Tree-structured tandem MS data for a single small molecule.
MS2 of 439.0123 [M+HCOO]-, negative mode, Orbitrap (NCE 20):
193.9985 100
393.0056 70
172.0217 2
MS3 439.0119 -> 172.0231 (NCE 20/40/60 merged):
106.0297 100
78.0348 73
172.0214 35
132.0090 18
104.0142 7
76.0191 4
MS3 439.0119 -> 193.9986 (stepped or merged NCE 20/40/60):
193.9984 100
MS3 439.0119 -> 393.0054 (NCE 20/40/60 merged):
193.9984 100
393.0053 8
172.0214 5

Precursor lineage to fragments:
C16H9ClF5N2O5- -(C9H5F2NO5)-> C7H4ClF3N-
C16H9ClF5N2O5- -(CH2O2)-> C15H7ClF5N2O3-
Formula	C15H8ClF5N2O3
Smiles	O=C(Nc1ccc2c(c1)OC(F)(F)O2)Nc1ccc(Cl)c(C(F)(F)F)c1
